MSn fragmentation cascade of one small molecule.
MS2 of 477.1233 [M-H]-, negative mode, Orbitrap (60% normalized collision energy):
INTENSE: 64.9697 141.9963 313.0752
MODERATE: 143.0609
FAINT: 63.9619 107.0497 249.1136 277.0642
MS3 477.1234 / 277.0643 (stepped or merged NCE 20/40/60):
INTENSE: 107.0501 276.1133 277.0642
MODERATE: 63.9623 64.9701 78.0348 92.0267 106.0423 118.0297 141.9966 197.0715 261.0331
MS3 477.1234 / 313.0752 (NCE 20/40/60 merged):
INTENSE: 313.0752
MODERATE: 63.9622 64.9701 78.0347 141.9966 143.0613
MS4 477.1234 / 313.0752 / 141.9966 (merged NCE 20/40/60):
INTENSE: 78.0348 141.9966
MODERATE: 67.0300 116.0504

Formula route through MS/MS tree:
C24H21N4O5S-, minus C11H8N2O2 gives C13H13N2O3S-
C24H21N4O5S-, minus C9H8O3 gives C15H13N4O2S-, minus C10H9N3 gives C5H4NO2S-
Formula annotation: C24H22N4O5S. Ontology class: Pyrazoles. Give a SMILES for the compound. O=C(O)COc1cccc(CN(Cc2ccc(-n3cccn3)cc2)S(=O)(=O)c2cccnc2)c1. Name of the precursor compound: Taprenepag.
